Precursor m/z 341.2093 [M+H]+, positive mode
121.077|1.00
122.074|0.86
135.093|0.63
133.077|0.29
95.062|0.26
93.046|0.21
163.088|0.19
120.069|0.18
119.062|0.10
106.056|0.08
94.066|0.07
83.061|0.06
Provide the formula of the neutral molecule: C18H24N6O
Identify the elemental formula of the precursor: C18H25N6O+
Label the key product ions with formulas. 135.093 C8H11N2+, 133.077 C8H9N2+, 122.074 C6H8N3+, 121.077 C7H9N2+, 95.062 C5H7N2+
Candidate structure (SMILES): Cc1cnc(NCC2CCC(=O)N(C3CC3)C2c2nccn2C)nc1
Which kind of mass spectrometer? Bruker timsTOF Pro 2
Which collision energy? 60 eV
CCS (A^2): 178.5
